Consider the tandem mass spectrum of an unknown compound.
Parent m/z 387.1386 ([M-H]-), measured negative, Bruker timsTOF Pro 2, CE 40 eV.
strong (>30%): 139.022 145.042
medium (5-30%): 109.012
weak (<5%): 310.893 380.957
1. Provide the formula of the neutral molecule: C20H24N2O4S
2. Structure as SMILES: CCC(NC(=O)c1cc2c(s1)CCOC2)c1ccccc1OCC(=O)NC
3. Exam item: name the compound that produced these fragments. N-(1-{2-[(methylcarbamoyl)methoxy]phenyl}propyl)-4H,6H,7H-thieno[3,2-c]pyran-2-carboxamide
